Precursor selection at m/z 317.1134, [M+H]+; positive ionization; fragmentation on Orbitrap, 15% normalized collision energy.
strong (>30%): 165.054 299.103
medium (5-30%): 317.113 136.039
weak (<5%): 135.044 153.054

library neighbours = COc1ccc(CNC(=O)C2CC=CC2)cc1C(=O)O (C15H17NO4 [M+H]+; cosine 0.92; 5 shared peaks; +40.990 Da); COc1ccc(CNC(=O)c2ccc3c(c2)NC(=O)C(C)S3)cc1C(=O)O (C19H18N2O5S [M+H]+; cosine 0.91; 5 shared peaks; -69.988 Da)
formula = C16H16N2O5
rdbe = 10
groups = carboxylic acid, amide, methoxy, benzene ring, pyridine
smiles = O(C)c1ccc(C(=O)NCc2ccc(OC)c(C(=O)O)c2)cn1
